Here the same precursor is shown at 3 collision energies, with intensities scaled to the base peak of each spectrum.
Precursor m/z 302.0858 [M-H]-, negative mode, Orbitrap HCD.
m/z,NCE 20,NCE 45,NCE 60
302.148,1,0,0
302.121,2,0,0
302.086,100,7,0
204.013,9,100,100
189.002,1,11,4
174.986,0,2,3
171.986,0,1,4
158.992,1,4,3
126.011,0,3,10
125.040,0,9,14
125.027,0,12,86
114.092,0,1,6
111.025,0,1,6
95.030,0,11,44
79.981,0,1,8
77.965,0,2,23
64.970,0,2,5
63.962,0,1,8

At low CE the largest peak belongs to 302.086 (C13H17FNO4S-); by high CE, 204.013 (C10H6NO2S-) is largest.
Key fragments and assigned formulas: 204.013 C10H6NO2S-, 95.030 C6H4F-, 77.965 NO2S-. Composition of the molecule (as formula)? C13H18FNO4S. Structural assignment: COc1ccc(F)cc1S(=O)(=O)NCC1(O)CCCC1.
